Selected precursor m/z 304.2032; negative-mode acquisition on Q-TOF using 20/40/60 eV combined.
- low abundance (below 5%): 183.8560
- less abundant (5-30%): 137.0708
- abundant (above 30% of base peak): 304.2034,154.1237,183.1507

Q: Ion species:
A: [M-H]-
Q: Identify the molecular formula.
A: C17H27N3O2
Q: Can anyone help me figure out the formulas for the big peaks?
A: 183.1507 C10H19N2O-; 154.1237 C9H16NO-; 137.0708 C7H9N2O-
Q: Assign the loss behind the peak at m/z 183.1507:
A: C7H7NO
Q: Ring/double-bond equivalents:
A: 6
Q: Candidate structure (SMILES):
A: Cc1c[nH]c(=O)c(CNC(=O)C(CN)C2CCCCCC2)c1
Q: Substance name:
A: 3-amino-2-cycloheptyl-N-[(5-methyl-2-oxo-1,2-dihydropyridin-3-yl)methyl]propanamide
